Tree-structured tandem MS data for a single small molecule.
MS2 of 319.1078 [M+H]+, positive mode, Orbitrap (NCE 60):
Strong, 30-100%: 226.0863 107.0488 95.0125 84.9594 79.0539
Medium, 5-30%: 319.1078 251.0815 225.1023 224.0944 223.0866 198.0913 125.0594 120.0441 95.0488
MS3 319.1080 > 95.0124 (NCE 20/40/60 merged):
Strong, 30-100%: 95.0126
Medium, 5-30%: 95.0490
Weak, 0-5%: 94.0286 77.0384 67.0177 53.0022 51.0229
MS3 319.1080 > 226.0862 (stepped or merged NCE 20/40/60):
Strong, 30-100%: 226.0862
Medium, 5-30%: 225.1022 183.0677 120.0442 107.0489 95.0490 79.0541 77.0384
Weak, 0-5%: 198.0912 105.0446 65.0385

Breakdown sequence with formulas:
C19H15N2O3+ -(C14H12N2O)-> C5H3O2+
What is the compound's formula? C19H14N2O3. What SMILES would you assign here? Cc1ccc2nc(-c3ccc(NC(=O)c4ccco4)cc3)oc2c1.
